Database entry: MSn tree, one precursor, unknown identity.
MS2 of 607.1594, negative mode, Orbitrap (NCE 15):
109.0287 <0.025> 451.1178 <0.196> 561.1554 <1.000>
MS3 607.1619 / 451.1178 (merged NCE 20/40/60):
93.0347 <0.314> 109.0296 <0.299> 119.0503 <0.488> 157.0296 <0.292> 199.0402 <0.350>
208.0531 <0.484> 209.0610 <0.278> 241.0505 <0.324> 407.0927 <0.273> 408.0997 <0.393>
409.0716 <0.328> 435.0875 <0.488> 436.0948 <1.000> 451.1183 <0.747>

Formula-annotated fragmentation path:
C35H27O10-, minus C7H8O4 gives C28H19O6-
{"adduct": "[M+HCOO]-", "formula": "C34H26O8", "class": "2-arylbenzofuran flavonoids", "np_class": "Shikimates and Phenylpropanoids; Isoflavonoids; 2-arylbenzofurans", "name": "Albanol A", "smiles": "CC1=CC2c3c(O)cc(-c4cc5ccc(O)cc5o4)cc3OC3(c4ccc(O)cc4O)Oc4cc(O)ccc4C(C1)C23"}
